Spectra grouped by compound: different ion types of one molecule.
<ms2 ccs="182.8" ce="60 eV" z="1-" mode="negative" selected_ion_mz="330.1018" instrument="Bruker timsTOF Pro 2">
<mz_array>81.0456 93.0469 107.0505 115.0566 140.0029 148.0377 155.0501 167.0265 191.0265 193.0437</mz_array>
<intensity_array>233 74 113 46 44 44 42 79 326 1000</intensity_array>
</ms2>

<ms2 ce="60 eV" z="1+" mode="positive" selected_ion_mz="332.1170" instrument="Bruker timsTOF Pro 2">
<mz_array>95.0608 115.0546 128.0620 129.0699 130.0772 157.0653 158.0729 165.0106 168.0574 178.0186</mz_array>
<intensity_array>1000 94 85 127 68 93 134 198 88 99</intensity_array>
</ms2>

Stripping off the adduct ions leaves 331.1091 from 330.1018 as [M-H]-, 331.1097 from 332.1170 as [M+H]+.
formula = C17H18ClN3O2
fragments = from the [M-H]- precursor, 193.0437 C11H10ClO-; 191.0265 C11H8ClO-; 167.0265 C9H8ClO-; 107.0505 C7H7O-; 81.0456 C4H5N2-
smiles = Cc1[nH]cnc1CNC(=O)C1CC12CCOc1ccc(Cl)cc12
